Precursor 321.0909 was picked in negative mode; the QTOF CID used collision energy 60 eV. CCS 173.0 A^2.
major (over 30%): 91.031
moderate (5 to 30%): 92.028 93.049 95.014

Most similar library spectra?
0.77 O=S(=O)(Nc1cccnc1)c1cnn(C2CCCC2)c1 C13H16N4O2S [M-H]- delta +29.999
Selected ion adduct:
[M-H]-
Possible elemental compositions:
C15H18N2O4S (-1.7 ppm), C12H16F6O3 (-6.8 ppm), C16H16F2N2OS (+9.4 ppm); 69 CHNOPSFCl formulas within 10 ppm
Formula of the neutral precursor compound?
C15H18N2O4S
Annotate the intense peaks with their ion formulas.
91.031 C5H3N2-
Key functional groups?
sulfonamide; benzene ring; pyridine
Structure, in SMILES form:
CCOc1ccc(OCC)c(S(=O)(=O)Nc2ccccn2)c1
